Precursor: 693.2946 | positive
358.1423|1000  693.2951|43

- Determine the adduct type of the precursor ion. [2M+Na]+
- MolecularFormula: C21H21NO3
- Product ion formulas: 358.1423 C21H21NNaO3+
- Instrument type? Bruker timsTOF Pro 2
- Which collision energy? 20 eV
- CCS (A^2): 262.9
